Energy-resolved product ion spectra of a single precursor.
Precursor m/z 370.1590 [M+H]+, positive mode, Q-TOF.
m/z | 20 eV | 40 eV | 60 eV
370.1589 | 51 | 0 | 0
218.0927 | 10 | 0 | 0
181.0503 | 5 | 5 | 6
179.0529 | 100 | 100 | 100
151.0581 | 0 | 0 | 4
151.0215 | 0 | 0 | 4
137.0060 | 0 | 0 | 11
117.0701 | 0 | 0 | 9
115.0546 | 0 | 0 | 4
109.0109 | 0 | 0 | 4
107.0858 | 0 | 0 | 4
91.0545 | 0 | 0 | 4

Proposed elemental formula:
C20H23N3O2S
Compound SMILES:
CC1CCc2sc(C(=O)N3CCN(C(=O)c4ccccn4)CC3)cc2C1
